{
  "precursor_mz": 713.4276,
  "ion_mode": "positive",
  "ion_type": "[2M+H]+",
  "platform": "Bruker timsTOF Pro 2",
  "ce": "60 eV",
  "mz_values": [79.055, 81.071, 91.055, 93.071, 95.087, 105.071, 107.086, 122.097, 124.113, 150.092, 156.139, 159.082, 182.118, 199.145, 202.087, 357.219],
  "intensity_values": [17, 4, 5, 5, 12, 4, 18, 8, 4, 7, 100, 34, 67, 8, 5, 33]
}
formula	C21H28N2O3
precursor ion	C42H57N4O6+
fragments	357.219 C21H29N2O3+, 199.145 C10H19N2O2+, 182.118 C10H16NO2+, 159.082 C11H11O+, 156.139 C9H18NO+, 107.086 C8H11+, 95.087 C7H11+, 79.055 C6H7+
smiles	COCC1(C2CCC2)CN(C(=O)NCCc2c(C)oc3ccccc23)C1
